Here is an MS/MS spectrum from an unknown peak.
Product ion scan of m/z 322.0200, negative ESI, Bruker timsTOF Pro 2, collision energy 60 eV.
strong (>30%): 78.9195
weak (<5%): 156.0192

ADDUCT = [M-H]-
FORMULA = C13H14BrN3O2
SMILES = COC1(C(=O)Nc2cnc3c(Br)cccn23)CCC1
